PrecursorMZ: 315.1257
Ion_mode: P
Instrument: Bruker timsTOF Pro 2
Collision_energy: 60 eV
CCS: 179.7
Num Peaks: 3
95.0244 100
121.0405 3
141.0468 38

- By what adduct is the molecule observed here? [M+H]+
- Formula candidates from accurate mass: C16H15FN4O2 (+1.7 ppm), C16H18N4OS (-5.4 ppm), C14H14F4N4 (+9.4 ppm), C14H25Cl2FO2 (-10.0 ppm); 47 CHNOPSFCl formulas within 10 ppm
- Assigned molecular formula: C16H15FN4O2
- Write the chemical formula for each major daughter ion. 141.0468 C6H6FN2O+; 95.0244 C4H3N2O+
- Which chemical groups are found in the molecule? amide, benzene ring, pyrazole
- Deduced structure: Cc1ccc(-c2ncco2)cc1NC(=O)c1cnn(CCF)c1
